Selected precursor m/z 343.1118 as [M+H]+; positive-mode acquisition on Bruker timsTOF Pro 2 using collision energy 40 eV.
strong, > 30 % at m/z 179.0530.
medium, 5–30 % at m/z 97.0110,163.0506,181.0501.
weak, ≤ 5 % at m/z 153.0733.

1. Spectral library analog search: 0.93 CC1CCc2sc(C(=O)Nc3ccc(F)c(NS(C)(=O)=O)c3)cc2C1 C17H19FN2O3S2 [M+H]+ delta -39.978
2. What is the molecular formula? C18H18N2O3S
3. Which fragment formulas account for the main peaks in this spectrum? 179.0530 C10H11OS+; 163.0506 C8H7N2O2+; 153.0733 C9H13S+; 97.0110 C5H5S+
4. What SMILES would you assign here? O=C1COc2ccc(NC(=O)c3cc4c(s3)CCCCC4)cc2N1
